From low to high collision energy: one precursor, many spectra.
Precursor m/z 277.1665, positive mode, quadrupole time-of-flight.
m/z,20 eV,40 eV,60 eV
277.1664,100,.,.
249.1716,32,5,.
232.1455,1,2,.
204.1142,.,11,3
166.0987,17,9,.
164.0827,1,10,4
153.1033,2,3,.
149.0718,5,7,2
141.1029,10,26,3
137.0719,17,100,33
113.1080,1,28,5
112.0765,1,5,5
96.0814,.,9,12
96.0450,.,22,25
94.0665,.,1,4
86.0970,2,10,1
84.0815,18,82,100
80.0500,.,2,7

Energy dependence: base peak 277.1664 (C14H21N4O2+) at low CE -> 84.0815 (C5H10N+) at high CE.
Q: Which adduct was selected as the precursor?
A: [M+H]+
Q: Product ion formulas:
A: 249.1716 C13H21N4O+, 204.1142 C11H14N3O+, 166.0987 C8H12N3O+, 141.1029 C7H13N2O+, 137.0719 C7H9N2O+, 113.1080 C6H13N2+, 96.0814 C6H10N+, 96.0450 C5H6NO+
Q: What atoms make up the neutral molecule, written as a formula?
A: C14H20N4O2
Q: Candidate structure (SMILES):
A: COc1ncnc2c1CN(C1CCCCNC1=O)CC2
